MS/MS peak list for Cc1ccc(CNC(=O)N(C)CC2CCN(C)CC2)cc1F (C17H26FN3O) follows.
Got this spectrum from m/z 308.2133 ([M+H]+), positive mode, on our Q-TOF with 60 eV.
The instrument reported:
w, below 5%:
69.070 [C5H9+]	70.065 [C4H8N+]	110.097 [C7H12N+]
m, 5-30%:
77.039 [C6H5+]	82.065 [C5H8N+]	83.073 [C5H9N+]	84.081 [C5H10N+]	103.055	123.061 [C8H8F+]
s, above 30% of base peak:
112.113 [C7H14N+]
